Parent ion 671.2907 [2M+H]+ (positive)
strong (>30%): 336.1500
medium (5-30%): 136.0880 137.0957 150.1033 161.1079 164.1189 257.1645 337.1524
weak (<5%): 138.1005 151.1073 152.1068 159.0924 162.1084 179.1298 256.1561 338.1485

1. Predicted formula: C15H21N5O2S
2. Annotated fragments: 164.1189 C9H14N3+; 161.1079 C10H13N2+; 159.0924 C10H11N2+; 150.1033 C8H12N3+; 136.0880 C7H10N3+
3. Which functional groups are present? sulfone; pyridine; piperidine
4. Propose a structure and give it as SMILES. Cn1cnnc1CC1CCN(c2ccc(S(C)(=O)=O)cn2)CC1
5. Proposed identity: 5-methanesulfonyl-2-{4-[(4-methyl-4H-1,2,4-triazol-3-yl)methyl]piperidin-1-yl}pyridine
6. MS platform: Bruker timsTOF Pro 2
7. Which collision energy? 60 eV
8. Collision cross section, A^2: 235.2
